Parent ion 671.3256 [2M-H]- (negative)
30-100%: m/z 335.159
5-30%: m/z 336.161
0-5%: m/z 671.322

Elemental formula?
C15H23F3N2O3
Instrument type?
Bruker timsTOF Pro 2
CE:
20 eV
CCS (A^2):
259.6
